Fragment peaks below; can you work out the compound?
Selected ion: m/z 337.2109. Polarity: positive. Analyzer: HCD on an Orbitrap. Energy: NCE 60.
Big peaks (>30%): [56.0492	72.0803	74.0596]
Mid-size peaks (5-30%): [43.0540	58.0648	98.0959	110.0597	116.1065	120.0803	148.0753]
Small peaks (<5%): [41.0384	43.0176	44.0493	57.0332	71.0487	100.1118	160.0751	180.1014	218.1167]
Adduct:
[M+H]+
Which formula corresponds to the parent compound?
C18H28N2O4
Please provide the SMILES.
CCCC(=O)Nc1ccc(OCC(O)CNC(C)C)c(C(C)=O)c1
Compound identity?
acebutolol
